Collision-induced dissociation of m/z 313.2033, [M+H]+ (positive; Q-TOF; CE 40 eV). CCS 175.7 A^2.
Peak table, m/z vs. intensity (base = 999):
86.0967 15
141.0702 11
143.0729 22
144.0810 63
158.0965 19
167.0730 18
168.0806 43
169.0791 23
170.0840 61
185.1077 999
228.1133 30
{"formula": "C18H24N4O", "smiles": "Cc1cc(C)n(-c2ccccc2CNC(=O)N(C)C2CCC2)n1"}
